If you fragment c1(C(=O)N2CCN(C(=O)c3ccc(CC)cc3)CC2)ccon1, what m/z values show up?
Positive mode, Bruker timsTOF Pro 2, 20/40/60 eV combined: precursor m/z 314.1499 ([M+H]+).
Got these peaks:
77.0396 = 7
79.0553 = 8
103.0550 = 8
105.0707 = 18
133.0655 = 100
314.1511 = 3
